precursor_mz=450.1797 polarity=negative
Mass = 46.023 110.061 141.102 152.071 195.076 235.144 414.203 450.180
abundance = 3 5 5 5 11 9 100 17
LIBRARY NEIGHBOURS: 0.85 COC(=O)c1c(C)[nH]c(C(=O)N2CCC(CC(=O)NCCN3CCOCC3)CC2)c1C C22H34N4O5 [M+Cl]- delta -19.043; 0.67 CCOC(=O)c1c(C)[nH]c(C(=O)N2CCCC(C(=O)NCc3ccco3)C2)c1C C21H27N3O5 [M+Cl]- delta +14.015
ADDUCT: [M+Cl]-
FORMULA: C22H29N3O5
PRECURSOR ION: C22H29ClN3O5-
FRAGMENTS: 414.203 C22H28N3O5-; 235.144 C13H19N2O2-; 152.071 C8H10NO2-; 110.061 C6H8NO-
RDBE: 10
SMILES: COC(=O)c1c(C)[nH]c(C(=O)N2CCC(CC(=O)NCc3ccc(C)o3)CC2)c1C
INSTRUMENT: Orbitrap ID-X, MSn scans merged into one pseudo-MS2
COLLISION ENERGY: stepped or merged NCE 15/20/40/60
